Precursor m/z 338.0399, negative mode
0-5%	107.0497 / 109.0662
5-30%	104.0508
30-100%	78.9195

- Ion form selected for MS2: [M-H]-
- From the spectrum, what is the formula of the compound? C15H18BrNO3
- Fragment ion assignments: 104.0508 C7H6N-; 78.9195 Br-
- Any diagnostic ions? 78.9195 = bromide
- Structure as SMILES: N(C(=O)CC1(C(=O)O)CCCC1)c1ccc(C)cc1Br
- Instrument: Bruker timsTOF Pro 2
- Collision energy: 60 eV
- CCS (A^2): 172.0
